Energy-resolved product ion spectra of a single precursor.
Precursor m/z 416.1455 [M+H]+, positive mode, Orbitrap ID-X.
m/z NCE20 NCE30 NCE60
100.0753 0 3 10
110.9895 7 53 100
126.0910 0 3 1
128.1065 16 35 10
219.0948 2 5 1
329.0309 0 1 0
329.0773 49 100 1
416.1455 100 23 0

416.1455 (C21H26N3O2S2+) dominates at low energy and 110.9895 (C5H3OS+) at high energy.
- From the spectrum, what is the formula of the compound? C21H25N3O2S2
- Structure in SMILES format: CCc1ccc2nc(N(CCCN3CCOCC3)C(=O)c3cccs3)sc2c1
